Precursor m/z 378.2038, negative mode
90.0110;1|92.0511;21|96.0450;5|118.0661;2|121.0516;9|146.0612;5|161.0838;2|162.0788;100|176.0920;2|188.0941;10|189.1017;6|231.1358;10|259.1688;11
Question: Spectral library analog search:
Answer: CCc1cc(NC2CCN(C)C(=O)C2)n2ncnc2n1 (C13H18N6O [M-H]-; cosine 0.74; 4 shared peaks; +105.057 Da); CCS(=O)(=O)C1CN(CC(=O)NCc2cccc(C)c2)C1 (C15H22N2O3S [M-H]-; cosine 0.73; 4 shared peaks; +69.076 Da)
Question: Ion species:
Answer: [M-H]-
Question: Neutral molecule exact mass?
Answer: 379.2121
Question: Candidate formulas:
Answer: C12H29N9O3S (-0.9 ppm), C20H25N7O (-2.6 ppm), C15H33N5O2S2 (+9.3 ppm); 46 CHNOPSFCl formulas within 10 ppm
Question: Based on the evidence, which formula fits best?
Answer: C20H25N7O
Question: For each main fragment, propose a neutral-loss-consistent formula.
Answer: 259.1688 C13H19N6-, 162.0788 C7H8N5-, 92.0511 C6H6N-
Question: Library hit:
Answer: 2-(4-{1,6-dimethyl-1H-pyrazolo[3,4-d]pyrimidin-4-yl}piperazin-1-yl)-N-phenylpropanamide
Question: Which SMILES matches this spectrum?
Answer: Cc1nc(N2CCN(C(C)C(=O)Nc3ccccc3)CC2)c2cnn(C)c2n1
Question: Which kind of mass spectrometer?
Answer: Bruker timsTOF Pro 2
Question: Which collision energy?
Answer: 40 eV
Question: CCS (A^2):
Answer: 203.5
